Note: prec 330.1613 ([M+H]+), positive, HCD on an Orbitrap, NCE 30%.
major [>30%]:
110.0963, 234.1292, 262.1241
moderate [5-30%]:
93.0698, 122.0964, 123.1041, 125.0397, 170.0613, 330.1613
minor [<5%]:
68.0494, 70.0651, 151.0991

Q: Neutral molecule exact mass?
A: 329.1540
Q: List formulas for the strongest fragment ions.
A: 262.1241 C15H17FNO2+; 234.1292 C14H17FNO+; 110.0963 C7H12N+
Q: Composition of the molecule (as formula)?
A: C18H20FN3O2
Q: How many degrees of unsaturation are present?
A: 10
Q: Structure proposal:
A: O=C(COc1ccccc1F)N1C2CCC1CC(n1cccn1)C2
